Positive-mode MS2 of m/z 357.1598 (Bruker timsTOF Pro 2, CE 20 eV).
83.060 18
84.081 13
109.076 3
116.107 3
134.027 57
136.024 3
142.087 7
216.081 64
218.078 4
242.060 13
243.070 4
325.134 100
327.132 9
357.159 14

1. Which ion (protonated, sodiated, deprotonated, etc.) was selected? [M+H]+
2. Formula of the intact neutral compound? C15H24N4O4S
3. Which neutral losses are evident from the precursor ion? CH4O (methanol) to 325.134
4. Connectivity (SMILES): C1CN(C(=O)NCC2(OC)CCC2)C(c2cnn(C)c2)CS1(=O)=O
5. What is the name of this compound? N-[(1-methoxycyclobutyl)methyl]-3-(1-methyl-1H-pyrazol-4-yl)-1,1-dioxo-1lambda6-thiomorpholine-4-carboxamide
